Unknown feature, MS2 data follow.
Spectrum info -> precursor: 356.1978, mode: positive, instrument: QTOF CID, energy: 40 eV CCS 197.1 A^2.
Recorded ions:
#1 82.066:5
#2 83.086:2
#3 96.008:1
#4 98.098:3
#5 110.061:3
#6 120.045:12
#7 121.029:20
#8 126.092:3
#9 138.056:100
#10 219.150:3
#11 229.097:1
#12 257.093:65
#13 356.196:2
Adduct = [M+H]+
Fragments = 257.093 C14H13N2O3+, 138.056 C7H8NO2+, 126.092 C7H12NO+, 121.029 C7H5O2+, 120.045 C7H6NO+, 110.061 C6H8NO+, 82.066 C5H8N+
Formula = C20H25N3O3
Rdbe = 10
Groups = amide, benzene ring, piperidine
Smiles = CC(C)c1ocnc1C(=O)Nc1ccc(C(=O)N2CCCCC2C)cc1
